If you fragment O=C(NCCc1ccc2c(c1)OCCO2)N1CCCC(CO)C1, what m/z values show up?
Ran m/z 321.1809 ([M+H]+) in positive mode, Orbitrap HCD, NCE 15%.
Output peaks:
30-100%	116.1068 [C6H14NO+] 321.1807 [C17H25N2O4+]
5-30%	142.0861 [C7H12NO2+] 163.0753 [C10H11O2+] 180.1019 [C10H14NO2+]
0-5%	98.0963 [C6H12N+]
